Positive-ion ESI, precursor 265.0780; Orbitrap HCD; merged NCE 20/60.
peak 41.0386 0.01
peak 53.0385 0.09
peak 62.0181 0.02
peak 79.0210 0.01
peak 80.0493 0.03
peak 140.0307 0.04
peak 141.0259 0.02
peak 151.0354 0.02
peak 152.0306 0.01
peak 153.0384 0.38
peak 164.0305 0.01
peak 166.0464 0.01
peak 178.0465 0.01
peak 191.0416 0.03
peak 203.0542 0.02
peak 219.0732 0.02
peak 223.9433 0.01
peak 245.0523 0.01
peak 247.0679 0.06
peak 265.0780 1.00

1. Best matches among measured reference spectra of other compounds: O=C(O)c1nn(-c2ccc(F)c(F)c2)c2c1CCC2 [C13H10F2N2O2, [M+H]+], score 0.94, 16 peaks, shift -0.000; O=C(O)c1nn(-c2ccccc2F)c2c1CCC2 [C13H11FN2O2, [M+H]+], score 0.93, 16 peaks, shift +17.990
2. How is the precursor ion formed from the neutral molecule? [M+H]+
3. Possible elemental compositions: C13H10F2N2O2 (-1.2 ppm), C8H11ClF2N6 (+2.1 ppm), C16H9FN2O (+3.2 ppm), C6H10F2N8S (-3.8 ppm), C15H14ClFO (-3.8 ppm); 16 CHNOPSFCl formulas within 5 ppm
4. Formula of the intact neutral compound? C13H10F2N2O2
5. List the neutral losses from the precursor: H2O (water) to 247.0679
6. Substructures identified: carboxylic acid; benzene ring; pyrazole; aryl fluoride
7. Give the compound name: 1-(2,3-difluorophenyl)-1H,4H,5H,6H-cyclopenta[c]pyrazole-3-carboxylic acid
8. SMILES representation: c1(F)c(F)cccc1-n1nc(C(=O)O)c2c1CCC2
